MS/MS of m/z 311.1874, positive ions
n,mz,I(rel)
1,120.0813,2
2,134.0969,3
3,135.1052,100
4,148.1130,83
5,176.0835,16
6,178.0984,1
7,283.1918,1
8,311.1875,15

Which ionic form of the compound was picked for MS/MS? [M+H]+
Based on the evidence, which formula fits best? C18H22N4O
Main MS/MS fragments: 176.0835 C9H10N3O+, 148.1130 C10H14N+, 135.1052 C9H13N+
Structure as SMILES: Cc1ccc(N(C)Cc2cc(-c3cnn(C)c3C)no2)c(C)c1
Instrument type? Bruker timsTOF Pro 2
CE: 20 eV
Collision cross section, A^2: 181.5
